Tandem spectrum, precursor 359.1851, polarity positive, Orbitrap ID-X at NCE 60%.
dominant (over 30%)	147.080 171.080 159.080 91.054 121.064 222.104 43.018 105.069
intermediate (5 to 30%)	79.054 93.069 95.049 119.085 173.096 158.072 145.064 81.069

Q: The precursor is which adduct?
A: [M+H]+
Q: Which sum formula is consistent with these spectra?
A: C21H26O5
Q: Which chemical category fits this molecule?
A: Steroids and steroid derivatives / Hydroxysteroids
Q: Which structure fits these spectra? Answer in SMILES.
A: CC12C=CC(=O)C=C1CCC1C2C(=O)CC2(C)C1CCC2(O)C(=O)CO
Q: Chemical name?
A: prednisone
